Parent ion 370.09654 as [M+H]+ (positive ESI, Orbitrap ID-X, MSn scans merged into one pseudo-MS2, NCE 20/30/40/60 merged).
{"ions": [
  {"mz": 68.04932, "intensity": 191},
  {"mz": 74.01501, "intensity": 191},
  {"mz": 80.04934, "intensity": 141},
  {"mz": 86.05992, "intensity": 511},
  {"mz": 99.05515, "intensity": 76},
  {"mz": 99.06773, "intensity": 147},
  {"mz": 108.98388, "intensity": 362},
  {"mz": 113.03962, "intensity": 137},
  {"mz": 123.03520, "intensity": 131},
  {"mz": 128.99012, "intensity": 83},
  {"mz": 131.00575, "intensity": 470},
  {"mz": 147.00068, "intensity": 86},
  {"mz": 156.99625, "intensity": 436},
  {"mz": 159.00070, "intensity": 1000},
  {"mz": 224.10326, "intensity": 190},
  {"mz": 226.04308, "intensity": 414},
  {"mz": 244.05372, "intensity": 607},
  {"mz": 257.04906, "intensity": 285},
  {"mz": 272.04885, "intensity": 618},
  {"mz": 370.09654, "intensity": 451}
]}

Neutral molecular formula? C16H17ClFN3O4
Predicted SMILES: CCc1nnc(C2CC(O)CN2C(=O)COc2ccc(F)c(Cl)c2)o1
